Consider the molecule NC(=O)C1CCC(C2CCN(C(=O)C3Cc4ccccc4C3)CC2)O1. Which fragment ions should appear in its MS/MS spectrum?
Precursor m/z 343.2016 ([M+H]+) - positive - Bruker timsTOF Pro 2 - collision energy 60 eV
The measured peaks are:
{154.123, 15%} "C9H16NO+"
{152.106, 2%} "C9H14NO+"
{117.070, 100%} "C9H9+"
{115.055, 55%} "C9H7+"
{110.096, 7%} "C7H12N+"
{109.101, 5%} "C8H13+"
{107.085, 4%} "C8H11+"
{91.055, 21%} "C7H7+"
{81.071, 3%} "C6H9+"
Ion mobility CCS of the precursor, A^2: 180.9
